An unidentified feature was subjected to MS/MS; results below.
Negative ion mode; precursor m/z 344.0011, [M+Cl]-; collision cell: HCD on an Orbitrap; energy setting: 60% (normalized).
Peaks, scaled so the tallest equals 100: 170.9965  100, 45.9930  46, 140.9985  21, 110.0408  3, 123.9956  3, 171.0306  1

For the [M+Cl]- case the neutral comes to 344.0011 - 34.9694 = 309.0317 Da.
35 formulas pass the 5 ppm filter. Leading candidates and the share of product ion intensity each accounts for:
C13H9ClFN3O3 +0.2 ppm, 100%
C8H6F3N5O5 -1.3 ppm, 100%
C11H5F2N5O4 +2.4 ppm, 100%
C13H11NO6S +3.2 ppm, 100%
Both C13H9ClFN3O3 and C8H6F3N5O5 annotate the same product ions, yet the formula is C13H9ClFN3O3 (+0.2 ppm, RDBE 10).
Taking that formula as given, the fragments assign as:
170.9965 C6H4ClN2O2-, loss of C7H5ClFNO
123.9956 C6H3ClN-, loss of C7H6ClFN2O3
110.0408 C6H5FN-, loss of C7H4Cl2N2O3
45.9930 NO2-, loss of C13H9Cl2FN2O
For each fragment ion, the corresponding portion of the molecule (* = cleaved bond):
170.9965 *Nc1ccc(Cl)c([N+](=O)[O-])c1
123.9956 *Nc1ccc(Cl)c(*)c1
110.0408 *Nc1ccc(F)cc1
Our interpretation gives DTHIB (C13H9ClFN3O3): O=C(Nc1ccc(F)cc1)Nc1ccc(Cl)c([N+](=O)[O-])c1
